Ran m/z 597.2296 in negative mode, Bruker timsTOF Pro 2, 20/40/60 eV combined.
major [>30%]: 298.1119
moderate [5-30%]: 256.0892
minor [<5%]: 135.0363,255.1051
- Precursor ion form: [2M-H]-
- Formula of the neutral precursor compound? C15H14FN5O
- Fragment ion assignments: 256.0892 C14H11FN3O-
- Number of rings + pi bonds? 11
- Top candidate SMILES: c1(O)cc(C2CCN(c3ccc(F)cc3C#N)C2)nc(N)n1
